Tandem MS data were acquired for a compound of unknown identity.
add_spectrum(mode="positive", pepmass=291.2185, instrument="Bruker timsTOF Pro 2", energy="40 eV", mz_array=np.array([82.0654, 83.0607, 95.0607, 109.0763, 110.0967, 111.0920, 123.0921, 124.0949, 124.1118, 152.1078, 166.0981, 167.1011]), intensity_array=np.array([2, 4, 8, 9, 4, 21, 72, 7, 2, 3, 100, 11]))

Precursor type [M+H]+; M(neutral) = 291.2185 - 1.0073 = 290.2112 Da.
Note: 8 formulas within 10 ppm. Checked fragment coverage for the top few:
C16H26N4O +1.9 ppm, 92%
C13H27FN4O2 -2.0 ppm, 13%
C14H31N2O2P -3.8 ppm, 14%
C9H23FN10 +7.3 ppm, 50%
C13H30N4OS -9.7 ppm, 13%
Discriminating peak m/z 152.1078: C16H26N4O explains as C9H14NO+; C9H23FN10 has no candidate.
The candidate C16H26N4O wins on explained fragment intensity; error +1.9 ppm, RDBE 6.
Top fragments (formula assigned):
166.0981 C8H12N3O+, loss of C8H15N
123.0921 C7H11N2+, loss of C9H16N2O
111.0920 C6H11N2+, loss of C10H16N2O
110.0967 C7H12N+, loss of C9H15N3O
109.0763 C6H9N2+, loss of C10H18N2O
95.0607 C5H7N2+, loss of C11H20N2O
83.0607 C4H7N2+, loss of C12H20N2O
Annotated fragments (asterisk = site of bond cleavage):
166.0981 *C(=O)NCc1cn(C)nc1CC
123.0921 *Cc1cn(C)nc1CC
111.0920 *c1cn(C)nc1CC
109.0763 *c1cn(C)nc1CC
Note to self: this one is CCc1nn(C)cc1CNC(=O)N1CCCC(C2CC2)C1, C16H26N4O.
